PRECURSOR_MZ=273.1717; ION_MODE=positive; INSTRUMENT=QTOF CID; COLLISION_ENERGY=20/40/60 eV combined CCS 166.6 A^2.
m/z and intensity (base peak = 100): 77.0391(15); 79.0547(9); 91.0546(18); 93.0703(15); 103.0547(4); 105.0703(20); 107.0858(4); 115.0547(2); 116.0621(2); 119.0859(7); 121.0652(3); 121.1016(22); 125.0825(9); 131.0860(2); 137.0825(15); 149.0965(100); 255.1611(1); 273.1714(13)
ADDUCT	[M+H]+
CANDIDATE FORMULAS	C7H22ClFN8 (+1.6 ppm), C15H20N4O (+2.6 ppm), C15H28S2 (+4.3 ppm), C8H17FN10 (+8.3 ppm), C12H24N4OS (-9.8 ppm); 11 CHNOPSFCl formulas within 10 ppm
FORMULA	C15H20N4O
FRAGMENTS	149.0965 C10H13O+, 121.1016 C9H13+, 105.0703 C8H9+, 91.0546 C7H7+, 77.0391 C6H5+
DIAGNOSTIC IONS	91.0546 = benzyl/tropylium, 77.0391 = phenyl
GROUPS	alcohol; benzene ring
SMILES	Cc1cc(CO)cc(C)c1CNc1nnc(C)c(C)n1
